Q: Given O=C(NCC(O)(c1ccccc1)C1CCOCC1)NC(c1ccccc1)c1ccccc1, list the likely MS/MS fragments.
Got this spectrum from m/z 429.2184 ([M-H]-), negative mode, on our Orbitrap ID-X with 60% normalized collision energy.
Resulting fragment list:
41.998 99 CNO-
74.024 46
102.034 25 C7H4N-
110.061 14
112.076 88 C6H10NO-
124.076 17 C7H10NO-
140.071 46 C7H10NO2-
142.086 100 C7H12NO2-
189.091 29 C12H13O2-
191.107 22 C12H15O2-
